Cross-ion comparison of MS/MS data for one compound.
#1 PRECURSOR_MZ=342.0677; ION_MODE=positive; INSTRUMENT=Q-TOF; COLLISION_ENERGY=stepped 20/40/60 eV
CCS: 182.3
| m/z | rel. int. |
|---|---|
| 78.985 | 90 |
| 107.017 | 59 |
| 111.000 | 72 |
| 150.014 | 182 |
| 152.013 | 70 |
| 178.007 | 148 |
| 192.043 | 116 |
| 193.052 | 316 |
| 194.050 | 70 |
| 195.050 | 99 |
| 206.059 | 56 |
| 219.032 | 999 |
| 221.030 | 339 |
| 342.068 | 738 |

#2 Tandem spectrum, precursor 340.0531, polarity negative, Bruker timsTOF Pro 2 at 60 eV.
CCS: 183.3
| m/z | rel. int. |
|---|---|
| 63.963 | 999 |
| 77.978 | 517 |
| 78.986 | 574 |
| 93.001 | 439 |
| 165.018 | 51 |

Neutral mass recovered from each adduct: 341.0604 from 342.0677 as [M+H]+, 341.0604 from 340.0531 as [M-H]-.
Chemical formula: C14H16ClN3O3S
Annotated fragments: from the [M-H]- precursor, 93.001 C2H5O2S-, 78.986 CH3O2S-, 77.978 CH2O2S-, 63.963 O2S-
Annotation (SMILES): Cc1nn(-c2ccc(Cl)cc2)cc1C(=O)NCCS(C)(=O)=O
